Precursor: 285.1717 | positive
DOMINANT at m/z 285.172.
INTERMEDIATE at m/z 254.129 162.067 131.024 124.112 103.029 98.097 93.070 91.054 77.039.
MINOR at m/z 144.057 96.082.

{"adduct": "[M+H]+", "candidate_formulas": "C16H20N4O (+2.5 ppm), C16H28S2 (+4.2 ppm), C8H24N6O3S (+4.8 ppm), C12H26ClFN2O2 (-8.0 ppm); 16 CHNOPSFCl formulas within 10 ppm", "formula": "C16H20N4O", "fragments": "254.129 C15H16N3O+; 162.067 C8H8N3O+; 131.024 C7H3N2O+; 124.112 C8H14N+; 98.097 C6H12N+; 93.070 C7H9+; 91.054 C7H7+; 77.039 C6H5+", "smiles": "CN(C(=O)c1cnccc1C#N)C1CC2CCC(C1)N2C", "instrument": "Bruker timsTOF Pro 2", "collision_energy": "stepped 20/40/60 eV", "ccs": "169.4"}
